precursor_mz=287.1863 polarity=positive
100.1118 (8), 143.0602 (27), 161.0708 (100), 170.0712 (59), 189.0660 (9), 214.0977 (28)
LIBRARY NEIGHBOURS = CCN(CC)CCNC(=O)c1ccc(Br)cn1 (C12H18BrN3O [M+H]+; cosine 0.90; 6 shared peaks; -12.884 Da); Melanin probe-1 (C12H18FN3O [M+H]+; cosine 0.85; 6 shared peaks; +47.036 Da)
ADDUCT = [M+H]+
FORMULA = C16H22N4O
FRAGMENTS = 214.0977 C12H12N3O+; 170.0712 C10H8N3+; 143.0602 C9H7N2+; 100.1118 C6H14N+
GROUPS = amide; tertiary amine; aniline nitrogen; benzene ring; pyridine
SMILES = CCN(CC)CCNC(=O)c1ccc2cc(N)ccc2n1
INSTRUMENT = Orbitrap ID-X
COLLISION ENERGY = NCE 60
